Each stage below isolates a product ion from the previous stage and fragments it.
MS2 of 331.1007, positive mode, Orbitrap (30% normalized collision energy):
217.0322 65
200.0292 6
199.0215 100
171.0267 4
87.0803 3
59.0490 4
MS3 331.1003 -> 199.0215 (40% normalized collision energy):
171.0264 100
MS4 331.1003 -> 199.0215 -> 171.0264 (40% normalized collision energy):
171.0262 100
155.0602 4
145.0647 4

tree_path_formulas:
C18H19O4S+ -(C6H12O3)-> C12H7OS+ -(CO)-> C11H7S+
{"adduct": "[M+H]+", "formula": "C18H18O4S", "name": "ethyl 2-methyl-2-[(5-oxidodibenzo[b,d]thien-4-yl)oxy]propanoate", "smiles": "O(c1cccc2c3ccccc3[s+]([O-])c12)C(C)(C)C(=O)OCC"}
